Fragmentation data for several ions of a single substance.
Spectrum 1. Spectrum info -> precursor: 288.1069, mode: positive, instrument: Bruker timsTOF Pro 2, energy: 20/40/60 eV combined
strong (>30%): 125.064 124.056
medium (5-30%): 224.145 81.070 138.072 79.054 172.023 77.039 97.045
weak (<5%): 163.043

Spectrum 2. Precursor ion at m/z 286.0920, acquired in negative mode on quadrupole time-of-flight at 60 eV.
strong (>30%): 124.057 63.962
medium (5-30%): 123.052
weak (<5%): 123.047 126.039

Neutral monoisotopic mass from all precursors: 287.0996 from 288.1069 as [M+H]+, 287.0993 from 286.0920 as [M-H]-.
1. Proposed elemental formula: C13H18FNO3S
2. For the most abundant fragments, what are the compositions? from the [M-H]- precursor, 126.039 C6H8NS-, 124.057 C7H7FN-, 123.047 C4H11O2S-, 63.962 O2S-
3. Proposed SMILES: Cc1cc(F)ccc1NS(=O)(=O)CC1CCCCO1
4. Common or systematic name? N-(4-fluoro-2-methylphenyl)-1-(oxan-2-yl)methanesulfonamide
